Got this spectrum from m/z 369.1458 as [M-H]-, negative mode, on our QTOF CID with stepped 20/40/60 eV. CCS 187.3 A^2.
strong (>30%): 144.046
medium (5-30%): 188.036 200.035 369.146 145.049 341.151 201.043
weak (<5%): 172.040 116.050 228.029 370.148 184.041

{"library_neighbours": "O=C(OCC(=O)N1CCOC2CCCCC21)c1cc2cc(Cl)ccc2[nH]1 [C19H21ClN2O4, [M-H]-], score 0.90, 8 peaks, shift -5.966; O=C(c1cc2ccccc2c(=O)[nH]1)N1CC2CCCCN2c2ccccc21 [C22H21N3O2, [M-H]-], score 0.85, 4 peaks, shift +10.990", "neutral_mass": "370.1529", "formula": "C20H22N2O5", "smiles": "O=C(OCC(=O)N1CCOC2CCCCC21)c1cc2ccccc2c(=O)[nH]1"}
